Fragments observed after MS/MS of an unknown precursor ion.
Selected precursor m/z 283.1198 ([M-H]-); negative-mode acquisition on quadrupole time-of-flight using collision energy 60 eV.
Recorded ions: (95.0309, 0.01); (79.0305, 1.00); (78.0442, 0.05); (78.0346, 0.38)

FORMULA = C15H16N4O2
GROUPS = amide; pyridine
SMILES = O=C(NC1CCCOC1c1ccncc1)c1ccnnc1
NAME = N-[(2R,3S)-2-(pyridin-4-yl)oxan-3-yl]pyridazine-4-carboxamide
